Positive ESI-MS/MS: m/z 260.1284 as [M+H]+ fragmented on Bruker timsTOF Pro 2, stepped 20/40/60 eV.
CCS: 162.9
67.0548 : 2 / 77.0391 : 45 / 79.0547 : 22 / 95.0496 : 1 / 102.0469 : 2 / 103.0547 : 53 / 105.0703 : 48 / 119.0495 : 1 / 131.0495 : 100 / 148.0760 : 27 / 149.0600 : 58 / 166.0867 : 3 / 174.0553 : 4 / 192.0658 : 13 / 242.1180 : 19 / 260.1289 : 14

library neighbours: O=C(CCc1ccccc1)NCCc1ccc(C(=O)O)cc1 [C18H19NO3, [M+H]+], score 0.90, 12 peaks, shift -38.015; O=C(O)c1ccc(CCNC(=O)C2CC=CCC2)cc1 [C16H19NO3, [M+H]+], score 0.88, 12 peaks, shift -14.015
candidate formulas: C15H17NO3 (+1.1 ppm), C12H18FNO4 (-3.3 ppm), C10H17F4NO2 (+6.1 ppm), C8H14FN7O2 (+7.0 ppm); 13 CHNOPSFCl formulas within 10 ppm
formula: C15H17NO3
fragments: 149.0600 C9H9O2+; 131.0495 C9H7O+; 103.0547 C8H7+
diagnostic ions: 77.0391 = phenyl
groups: carboxylic acid, amide, benzene ring
smiles: O=C(O)c1ccc(CCNC(=O)C2CC=CC2)cc1
